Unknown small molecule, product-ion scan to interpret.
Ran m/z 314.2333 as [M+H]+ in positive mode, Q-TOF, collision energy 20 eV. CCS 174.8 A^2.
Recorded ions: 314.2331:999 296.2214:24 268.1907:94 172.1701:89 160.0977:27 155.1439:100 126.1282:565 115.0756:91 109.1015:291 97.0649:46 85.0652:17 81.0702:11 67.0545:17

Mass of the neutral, [M+H]+ basis: 314.2333 - 1.0073 = 313.2260 Da
Got 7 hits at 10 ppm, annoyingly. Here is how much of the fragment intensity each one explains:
C18H27N5 -2.0 ppm, 64%
C17H31NO4 +2.3 ppm, 100%
C15H28FN5O -5.6 ppm, 83%
C17H32ClN3 -7.8 ppm, 64%
C17H31NO4 (+2.3 ppm, RDBE 3) gives the best fit to the product ions.
Explained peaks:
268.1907 C15H26NO3+, loss of ethanol (C2H6O)
155.1439 C10H19O+, loss of C7H13NO3
126.1282 C8H16N+, loss of C9H16O4
115.0756 C6H11O2+, loss of C11H21NO2
109.1015 C8H13+, loss of C9H19NO4
Bond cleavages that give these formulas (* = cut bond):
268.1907 *C1CC(NC(=O)C2(CO)CCOCC2)C1(CC)CC
155.1439 *C1CC(OCC)C1(CC)CC
126.1282 *NC1CC(*)C1(CC)CC
115.0756 *C1(CO)CCOCC1
Annotated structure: N-(3-ethoxy-2,2-diethylcyclobutyl)-4-(hydroxymethyl)oxane-4-carboxamide (C17H31NO4), CCOC1CC(NC(=O)C2(CO)CCOCC2)C1(CC)CC
